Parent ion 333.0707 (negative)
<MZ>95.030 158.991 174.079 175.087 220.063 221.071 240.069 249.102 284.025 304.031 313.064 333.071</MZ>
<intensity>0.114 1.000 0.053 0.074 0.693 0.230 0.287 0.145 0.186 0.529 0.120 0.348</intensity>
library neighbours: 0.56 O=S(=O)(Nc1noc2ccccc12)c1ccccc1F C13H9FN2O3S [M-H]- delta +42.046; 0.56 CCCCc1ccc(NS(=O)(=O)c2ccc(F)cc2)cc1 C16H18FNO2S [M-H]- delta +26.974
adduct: [M-H]-
candidate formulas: C11H10N8O5 (+1.7 ppm), C16H15FN2O3S (-2.3 ppm), C17H19O3PS (-3.8 ppm), C13H17Cl2FN4O (+4.9 ppm); 49 CHNOPSFCl formulas within 5 ppm
formula: C16H15FN2O3S
precursor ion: C16H14FN2O3S-
fragments: 313.064 C16H13N2O3S-, 304.031 C14H9FN2O3S-, 284.025 C14H8N2O3S-, 175.087 C10H11N2O-, 174.079 C10H10N2O-, 95.030 C6H4F-
smiles: CCN1C(=O)Cc2cc(NS(=O)(=O)c3ccccc3F)ccc21
instrument: Orbitrap ID-X
collision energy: NCE 45%
